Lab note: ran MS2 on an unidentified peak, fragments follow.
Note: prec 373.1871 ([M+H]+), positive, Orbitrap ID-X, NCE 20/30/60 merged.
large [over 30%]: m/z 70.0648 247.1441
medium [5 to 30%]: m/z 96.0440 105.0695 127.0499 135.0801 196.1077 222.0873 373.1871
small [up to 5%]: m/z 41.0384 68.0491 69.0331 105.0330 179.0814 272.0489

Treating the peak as [M+H]+ leaves a neutral of 373.1871 - 1.0073 = 372.1798 Da.
Within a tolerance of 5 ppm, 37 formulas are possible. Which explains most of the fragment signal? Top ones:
C19H24N4O4 +0.2 ppm, 99%
C12H24N10O2S -1.7 ppm, 99%
C14H25ClN8O2 +2.5 ppm, 99%
C16H25FN4O5 -2.9 ppm, 99%
C13H25N8O3P +3.0 ppm, 99%
Parsimony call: C19H24N4O4 (+0.2 ppm, RDBE 10) beats C12H24N10O2S, which covers the fragments equally but needs more heteroatom kinds.
Explained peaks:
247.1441 C14H19N2O2+, loss of C5H6N2O2
222.0873 C10H12N3O3+, loss of C9H13NO
135.0801 C9H11O+, loss of C10H14N4O3
127.0499 C5H7N2O2+, loss of C14H18N2O2
105.0695 C8H9+, loss of C11H16N4O4
96.0440 C5H6NO+, loss of C14H19N3O3
70.0648 C4H8N+, loss of C15H17N3O4; pyrrolinium (proline/pyrrolidine immonium)
Proposed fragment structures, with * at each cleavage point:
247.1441 *C1CCN(C(=O)NCCc2ccc(OC)cc2)C1
222.0873 *C(=O)N1CCC(Oc2nccnc2OC)C1
135.0801 *CCc1ccc(OC)cc1
127.0499 *Oc1nccnc1OC
The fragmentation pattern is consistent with COc1ccc(CCNC(=O)N2CCC(Oc3nccnc3OC)C2)cc1, formula C19H24N4O4.
